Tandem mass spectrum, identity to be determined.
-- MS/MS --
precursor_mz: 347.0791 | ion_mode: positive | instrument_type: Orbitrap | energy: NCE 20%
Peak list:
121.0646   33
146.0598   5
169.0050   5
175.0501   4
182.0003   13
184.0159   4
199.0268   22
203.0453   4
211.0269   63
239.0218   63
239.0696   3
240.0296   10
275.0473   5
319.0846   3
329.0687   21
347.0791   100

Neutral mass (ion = [M+H]+): 347.0791 - 1.0073 = 346.0718 Da.
formula_candidates=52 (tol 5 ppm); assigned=C17H15ClN2O4; error=-0.6 ppm; rdbe=11
Interpretation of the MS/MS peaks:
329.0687 C17H14ClN2O3+, loss of water (H2O)
239.0218 C10H8ClN2O3+, loss of C7H8O
211.0269 C9H8ClN2O2+, loss of C8H8O2
199.0268 C8H8ClN2O2+, loss of C9H8O2
182.0003 C8H5ClNO2+, loss of C9H11NO2
146.0598 C9H8NO+, loss of C8H8ClNO3
121.0646 C8H9O+, loss of C9H7ClN2O3
Annotated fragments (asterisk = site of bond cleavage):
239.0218 *CC(=O)NN=Cc1cc2c(cc1Cl)OCO2
199.0268 *NN=Cc1cc2c(cc1Cl)OCO2
182.0003 *N=Cc1cc2c(cc1Cl)OCO2
121.0646 *COc1ccc(C)cc1
Output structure Cc1ccc(OCC(=O)NN=Cc2cc3c(cc2Cl)OCO3)cc1, formula C17H15ClN2O4.
